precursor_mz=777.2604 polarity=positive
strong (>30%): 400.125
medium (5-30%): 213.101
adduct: [2M+Na]+
formula: C19H18F3N3O2
instrument: Bruker timsTOF Pro 2
collision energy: stepped 20/40/60 eV
ccs: 250.5
